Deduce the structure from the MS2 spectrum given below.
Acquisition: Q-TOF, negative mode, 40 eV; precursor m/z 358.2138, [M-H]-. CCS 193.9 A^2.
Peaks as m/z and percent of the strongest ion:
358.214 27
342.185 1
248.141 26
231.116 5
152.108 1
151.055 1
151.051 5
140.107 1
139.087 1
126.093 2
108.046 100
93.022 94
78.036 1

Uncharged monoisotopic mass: 359.2209
What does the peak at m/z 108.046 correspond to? C6H6NO-
Determine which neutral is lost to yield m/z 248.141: C7H10O
What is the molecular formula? C20H29N3O3
Groups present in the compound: amide, methoxy, pyridine, piperidine
Assigned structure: CCC1(C)CC1C(=O)N1CC(NC(=O)c2cncc(OC)c2)CCC1C
